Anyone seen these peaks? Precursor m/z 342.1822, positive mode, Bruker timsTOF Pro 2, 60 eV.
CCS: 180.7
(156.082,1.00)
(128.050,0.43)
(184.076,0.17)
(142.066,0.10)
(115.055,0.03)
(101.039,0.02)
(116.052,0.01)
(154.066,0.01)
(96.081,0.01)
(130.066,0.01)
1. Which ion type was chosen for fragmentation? [M+H]+
2. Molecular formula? C19H23N3O3
3. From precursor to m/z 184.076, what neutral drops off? C7H14N2O2
4. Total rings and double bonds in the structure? 10
5. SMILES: NC(=O)CC1(O)CCCN(C(=O)CCc2ccc3ccccc3n2)C1
6. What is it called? 2-{3-hydroxy-1-[3-(quinolin-2-yl)propanoyl]piperidin-3-yl}acetamide
